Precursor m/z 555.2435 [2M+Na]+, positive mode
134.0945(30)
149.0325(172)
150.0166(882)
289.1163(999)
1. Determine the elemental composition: C13H18N2O4
2. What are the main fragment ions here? 289.1163 C13H18N2NaO4+, 150.0166 C5H5NNaO3+, 149.0325 C5H6N2NaO2+, 134.0945 C7H13NNa+
3. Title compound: 4-methyl-1-(5-methyl-1,3-oxazole-4-amido)cyclohexane-1-carboxylic acid
4. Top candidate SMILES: Cc1ocnc1C(=O)NC1(C(=O)O)CCC(C)CC1
5. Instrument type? Bruker timsTOF Pro 2
6. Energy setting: 40 eV
7. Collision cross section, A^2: 234.3
